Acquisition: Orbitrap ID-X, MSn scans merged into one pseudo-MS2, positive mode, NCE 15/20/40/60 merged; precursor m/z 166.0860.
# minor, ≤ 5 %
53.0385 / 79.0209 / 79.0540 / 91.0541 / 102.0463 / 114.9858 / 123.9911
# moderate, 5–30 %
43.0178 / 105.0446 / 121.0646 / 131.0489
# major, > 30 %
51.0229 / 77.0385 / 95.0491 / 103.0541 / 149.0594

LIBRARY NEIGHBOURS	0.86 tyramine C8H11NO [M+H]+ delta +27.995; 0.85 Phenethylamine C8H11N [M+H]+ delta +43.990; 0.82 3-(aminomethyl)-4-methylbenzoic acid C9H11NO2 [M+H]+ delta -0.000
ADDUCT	[M+H]+
FORMULA	C9H11NO2
NEUTRAL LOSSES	H3N (ammonia) to 149.0594
DIAGNOSTIC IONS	77.0385 = phenyl
CLASS	Carboxylic acids and derivatives
SMILES	CC(N)(C(=O)O)c1ccccc1
